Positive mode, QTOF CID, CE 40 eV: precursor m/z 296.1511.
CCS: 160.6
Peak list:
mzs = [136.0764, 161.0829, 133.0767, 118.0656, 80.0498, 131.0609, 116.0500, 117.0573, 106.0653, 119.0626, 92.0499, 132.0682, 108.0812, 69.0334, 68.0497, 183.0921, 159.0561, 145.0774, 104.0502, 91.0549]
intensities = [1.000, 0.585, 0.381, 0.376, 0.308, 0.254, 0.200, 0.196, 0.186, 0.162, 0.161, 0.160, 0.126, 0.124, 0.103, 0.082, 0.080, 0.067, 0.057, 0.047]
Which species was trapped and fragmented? [M+H]+
Formula: C16H17N5O
Which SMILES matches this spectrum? c1ccc(NC(=O)CCCn2cccc2)c(-n2ccnn2)c1
